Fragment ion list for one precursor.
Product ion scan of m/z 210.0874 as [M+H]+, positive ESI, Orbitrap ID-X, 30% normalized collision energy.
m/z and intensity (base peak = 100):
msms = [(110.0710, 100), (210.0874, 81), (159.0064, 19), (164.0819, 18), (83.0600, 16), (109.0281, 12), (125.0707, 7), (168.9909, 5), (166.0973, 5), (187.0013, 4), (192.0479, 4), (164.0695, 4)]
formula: C9H11N3O3
smiles: Cn1cc(N2CC(C(=O)O)CC2=O)cn1
